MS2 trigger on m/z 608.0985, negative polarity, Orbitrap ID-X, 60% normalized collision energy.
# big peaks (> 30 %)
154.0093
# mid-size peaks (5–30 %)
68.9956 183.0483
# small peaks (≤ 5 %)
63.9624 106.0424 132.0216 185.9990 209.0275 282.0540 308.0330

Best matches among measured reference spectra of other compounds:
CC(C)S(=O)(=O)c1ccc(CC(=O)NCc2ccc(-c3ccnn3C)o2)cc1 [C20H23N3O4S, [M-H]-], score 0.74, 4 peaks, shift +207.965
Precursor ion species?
[M+HCOO]-
So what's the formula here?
C25H20F7NO4S
Key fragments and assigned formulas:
183.0483 C9H11O2S-; 68.9956 CF3-
Superclass/class:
Benzene and substituted derivatives / Biphenyls and derivatives
Which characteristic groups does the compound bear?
amide; sulfone; alcohol; benzene ring; trifluoromethyl; aryl fluoride
SMILES:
CCS(=O)(=O)c1ccc(CC(=O)Nc2ccc(-c3ccc(C(O)(C(F)(F)F)C(F)(F)F)cc3F)cc2)cc1
